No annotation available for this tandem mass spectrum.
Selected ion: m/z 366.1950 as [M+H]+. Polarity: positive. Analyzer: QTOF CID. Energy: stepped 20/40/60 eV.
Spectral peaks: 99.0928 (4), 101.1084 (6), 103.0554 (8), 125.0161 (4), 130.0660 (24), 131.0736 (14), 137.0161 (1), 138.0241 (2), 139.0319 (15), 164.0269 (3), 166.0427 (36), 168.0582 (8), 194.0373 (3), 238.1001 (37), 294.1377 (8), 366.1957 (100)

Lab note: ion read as [M+H]+, so M = 366.1950 - 1.0073 = 365.1877 Da.
Mass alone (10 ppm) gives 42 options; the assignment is C19H28ClN3O2, error +2.0 ppm, RDBE 7.
Main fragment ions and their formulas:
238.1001 C13H17ClNO+, loss of C6H12N2O
168.0582 C9H11ClN+, loss of C10H18N2O2
166.0427 C9H9ClN+, loss of C10H20N2O2
139.0319 C8H8Cl+, loss of C11H21N3O2
131.0736 C9H9N+, loss of C10H20ClN2O2
130.0660 C9H8N+, loss of C10H21ClN2O2
103.0554 C8H7+, loss of C11H22ClN3O2
Pieces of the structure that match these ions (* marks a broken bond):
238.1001 *CN1CC(c2ccccc2Cl)OCC1(C)C
139.0319 *CC(*)c1ccccc1Cl
Confirmed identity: 2-[2-(2-chlorophenyl)-5,5-dimethylmorpholin-4-yl]-1-(4-methylpiperazin-1-yl)ethan-1-one, C19H28ClN3O2, CC1(C)COC(c2ccccc2Cl)CN1CC(=O)N1CCN(C)CC1
